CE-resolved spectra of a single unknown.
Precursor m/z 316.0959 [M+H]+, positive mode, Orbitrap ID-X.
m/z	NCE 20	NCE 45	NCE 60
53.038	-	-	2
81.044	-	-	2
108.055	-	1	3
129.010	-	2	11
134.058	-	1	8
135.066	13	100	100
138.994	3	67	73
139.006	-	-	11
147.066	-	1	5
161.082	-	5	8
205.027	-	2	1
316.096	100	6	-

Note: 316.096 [C15H15ClN5O+] is the top peak at low CE, replaced by 135.066 [C6H7N4+] once the energy is high.
1. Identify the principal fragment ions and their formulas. 138.994 C7H4ClO+; 135.066 C6H7N4+
2. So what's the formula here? C15H14ClN5O
3. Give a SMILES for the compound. O=C(NCCCc1cnc2ncnn2c1)c1cccc(Cl)c1
